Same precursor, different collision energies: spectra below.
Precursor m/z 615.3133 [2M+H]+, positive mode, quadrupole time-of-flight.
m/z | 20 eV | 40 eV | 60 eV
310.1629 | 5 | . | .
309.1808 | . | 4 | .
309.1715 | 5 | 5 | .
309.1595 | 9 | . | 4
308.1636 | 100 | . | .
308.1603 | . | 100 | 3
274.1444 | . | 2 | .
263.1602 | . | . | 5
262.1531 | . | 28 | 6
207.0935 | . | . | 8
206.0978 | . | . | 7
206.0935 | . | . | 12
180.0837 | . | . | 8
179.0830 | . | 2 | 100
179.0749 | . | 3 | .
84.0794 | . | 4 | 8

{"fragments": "308.1603 C15H22N3O4+; 262.1531 C14H20N3O2+; 206.0935 C10H12N3O2+; 179.0830 C9H11N2O2+", "formula": "C15H21N3O4", "smiles": "CCCCn1nc(C(=O)N2CCC(C)(C(=O)O)C2)ccc1=O", "name": "1-(1-butyl-6-oxo-1,6-dihydropyridazine-3-carbonyl)-3-methylpyrrolidine-3-carboxylic acid"}
